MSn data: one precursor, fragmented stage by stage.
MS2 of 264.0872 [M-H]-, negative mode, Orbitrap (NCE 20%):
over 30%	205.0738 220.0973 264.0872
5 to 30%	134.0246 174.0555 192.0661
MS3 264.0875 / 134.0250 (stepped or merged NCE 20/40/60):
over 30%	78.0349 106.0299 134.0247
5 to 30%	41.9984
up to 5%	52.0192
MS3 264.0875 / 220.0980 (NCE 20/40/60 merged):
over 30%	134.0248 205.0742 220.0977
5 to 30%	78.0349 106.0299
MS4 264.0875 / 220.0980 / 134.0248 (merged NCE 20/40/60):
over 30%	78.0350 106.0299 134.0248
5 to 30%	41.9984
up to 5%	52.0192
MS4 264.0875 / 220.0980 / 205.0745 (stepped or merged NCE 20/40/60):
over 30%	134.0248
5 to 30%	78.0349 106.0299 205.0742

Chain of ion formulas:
C13H14NO5-, minus C6H10O3 gives C7H4NO2-
C13H14NO5-, minus CO2 gives C12H14NO3-, minus C5H10O gives C7H4NO2-
C13H14NO5-, minus CO2 gives C12H14NO3-, minus CH3 gives C11H11NO3-
formula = C13H15NO5
smiles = COc1ccc(NC(=O)C2CCCO2)c(C(=O)O)c1
name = 5-methoxy-2-[(2S)-oxolane-2-amido]benzoic acid
